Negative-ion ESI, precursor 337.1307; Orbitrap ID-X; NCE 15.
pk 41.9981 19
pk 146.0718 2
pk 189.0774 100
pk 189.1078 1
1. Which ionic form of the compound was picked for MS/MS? [M-H]-
2. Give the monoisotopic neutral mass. 338.1379
3. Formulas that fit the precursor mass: C18H18N4O3 (+0.3 ppm), C18H26O2S2 (+1.6 ppm), C15H25ClF2N2S (-4.5 ppm); 28 CHNOPSFCl formulas within 5 ppm
4. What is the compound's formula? C18H18N4O3
5. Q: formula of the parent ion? C18H17N4O3-
6. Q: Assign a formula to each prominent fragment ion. 189.0774 C9H9N4O-; 41.9981 CNO-
7. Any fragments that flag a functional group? 41.9981 = cyanate
8. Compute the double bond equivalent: 12
9. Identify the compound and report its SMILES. Cc1cc(C)n2ncc(C(=O)NCC(C(=O)O)c3ccccc3)c2n1
